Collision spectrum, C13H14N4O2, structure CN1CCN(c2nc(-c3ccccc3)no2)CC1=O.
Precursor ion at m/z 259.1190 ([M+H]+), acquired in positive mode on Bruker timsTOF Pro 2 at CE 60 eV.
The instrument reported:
- 69.0466|59.5
- 77.0394|17.1
- 83.0609|27.4
- 84.0458|20.4
- 85.0760|72.0
- 85.0869|26.1
- 103.0429|20.4
- 112.0890|12.8
- 113.0721|100.0
- 146.0739|18.3
- 150.0908|2.8
